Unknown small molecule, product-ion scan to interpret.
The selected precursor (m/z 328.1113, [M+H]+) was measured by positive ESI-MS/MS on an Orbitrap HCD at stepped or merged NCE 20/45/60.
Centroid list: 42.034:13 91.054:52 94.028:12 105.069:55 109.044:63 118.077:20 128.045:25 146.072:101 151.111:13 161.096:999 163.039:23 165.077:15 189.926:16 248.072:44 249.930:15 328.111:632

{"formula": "C17H17N3O2S", "smiles": "CC(C)(C)c1ccc(C(=O)Nc2nnc(-c3ccco3)s2)cc1"}
